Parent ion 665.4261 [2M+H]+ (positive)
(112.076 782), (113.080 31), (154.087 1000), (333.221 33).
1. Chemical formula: C19H28N2O3
2. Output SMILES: CC(C)Oc1ccc(CCNC(=O)CC(C)N2CCCC2=O)cc1
3. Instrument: Bruker timsTOF Pro 2
4. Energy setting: 60 eV
5. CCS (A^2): 257.3
